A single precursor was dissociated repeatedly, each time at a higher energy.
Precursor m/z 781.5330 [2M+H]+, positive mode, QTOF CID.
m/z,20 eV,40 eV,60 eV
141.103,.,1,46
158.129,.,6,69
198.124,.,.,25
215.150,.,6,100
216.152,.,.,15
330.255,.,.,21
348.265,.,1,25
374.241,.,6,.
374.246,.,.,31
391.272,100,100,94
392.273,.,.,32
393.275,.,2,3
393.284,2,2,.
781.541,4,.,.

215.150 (C9H19N4O2+) becomes the base peak at high energy, while 391.272 (C21H35N4O3+) holds that role at low energy.
1. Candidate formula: C21H34N4O3
2. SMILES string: C1C2CC3CC1CC(CC(=O)NCC(=O)NCC1CCCN(C(N)=O)C1)(C3)C2
